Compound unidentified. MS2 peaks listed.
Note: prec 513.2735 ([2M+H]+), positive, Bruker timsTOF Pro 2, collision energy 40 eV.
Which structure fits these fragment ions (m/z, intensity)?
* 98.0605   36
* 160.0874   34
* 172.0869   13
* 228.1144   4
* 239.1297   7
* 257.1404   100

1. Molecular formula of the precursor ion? C28H33N8O2+
2. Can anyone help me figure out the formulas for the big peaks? 257.1404 C14H17N4O+; 160.0874 C9H10N3+; 98.0605 C5H8NO+
3. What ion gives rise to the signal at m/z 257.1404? C14H17N4O+
4. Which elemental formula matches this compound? C14H16N4O
5. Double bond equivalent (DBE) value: 9
6. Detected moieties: amide; secondary amine; benzene ring; pyrrolidine; pyrazole
7. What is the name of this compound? N-[3-(1H-pyrazol-3-yl)phenyl]pyrrolidine-3-carboxamide
8. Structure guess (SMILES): O=C(Nc1cccc(-c2cc[nH]n2)c1)C1CCNC1
